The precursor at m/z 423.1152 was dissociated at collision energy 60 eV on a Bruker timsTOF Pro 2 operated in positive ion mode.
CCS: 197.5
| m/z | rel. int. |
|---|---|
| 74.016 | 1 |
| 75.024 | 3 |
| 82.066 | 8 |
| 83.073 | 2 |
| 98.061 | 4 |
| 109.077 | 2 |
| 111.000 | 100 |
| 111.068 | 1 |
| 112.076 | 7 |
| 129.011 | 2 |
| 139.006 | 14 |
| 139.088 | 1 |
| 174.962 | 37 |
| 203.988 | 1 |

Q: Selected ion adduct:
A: [M+H]+
Q: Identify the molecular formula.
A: C20H23ClN2O4S
Q: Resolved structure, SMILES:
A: O=C(NCCOc1ccccc1)C1CCN(S(=O)(=O)c2ccc(Cl)cc2)CC1
